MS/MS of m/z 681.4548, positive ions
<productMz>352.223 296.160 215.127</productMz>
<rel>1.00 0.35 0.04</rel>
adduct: [2M+Na]+
formula: C17H27N7
smiles: CN(C)c1ccc(C2CCCN2Cc2ncnn2C(C)(C)C)nn1
name: 6-{1-[(1-tert-butyl-1H-1,2,4-triazol-5-yl)methyl]pyrrolidin-2-yl}-N,N-dimethylpyridazin-3-amine
instrument: Bruker timsTOF Pro 2
collision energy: stepped 20/40/60 eV
ccs: 255.3
